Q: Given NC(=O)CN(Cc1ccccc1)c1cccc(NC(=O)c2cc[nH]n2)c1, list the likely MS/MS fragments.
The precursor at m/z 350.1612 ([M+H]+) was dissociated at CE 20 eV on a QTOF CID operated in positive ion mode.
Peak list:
Ion m/z;I(rel);ion
91.0544;5;C7H7+
211.1234;5;C14H15N2+
305.1410;100;C18H17N4O+
350.1625;8;C19H20N5O2+
